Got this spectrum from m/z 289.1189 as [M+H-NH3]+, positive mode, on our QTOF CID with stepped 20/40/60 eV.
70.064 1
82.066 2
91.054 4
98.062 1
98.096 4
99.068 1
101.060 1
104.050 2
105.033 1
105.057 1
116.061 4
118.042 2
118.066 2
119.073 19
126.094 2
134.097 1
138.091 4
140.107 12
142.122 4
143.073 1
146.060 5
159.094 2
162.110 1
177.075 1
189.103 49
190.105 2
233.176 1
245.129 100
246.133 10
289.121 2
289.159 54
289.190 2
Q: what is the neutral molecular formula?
C15H19N3O4
Neutral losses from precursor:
CO2 (carbon dioxide) to 245.129
RDB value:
8
Compound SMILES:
CC(C(=O)O)C(=O)N1CCN(c2ccc(C(N)=O)cc2)CC1
